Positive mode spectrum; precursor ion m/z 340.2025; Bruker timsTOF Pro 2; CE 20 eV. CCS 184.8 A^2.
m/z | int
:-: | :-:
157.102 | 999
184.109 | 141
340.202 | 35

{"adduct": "[M+H]+", "neutral_mass": "339.1947", "candidate_formulas": "C20H25N3O2 (+1.6 ppm), C12H29N5O4S (+3.5 ppm), C19H30ClNO2 (-3.8 ppm), C14H27F2N3O4 (-5.1 ppm); 29 CHNOPSFCl formulas within 10 ppm", "formula": "C20H25N3O2", "precursor_ion": "C20H26N3O2+", "fragments": "184.109 C8H14N3O2+; 157.102 C12H13+", "smiles": "O=C1NC(=O)C2(CCC(NC3CC4CCCc5cccc3c54)CC2)N1"}
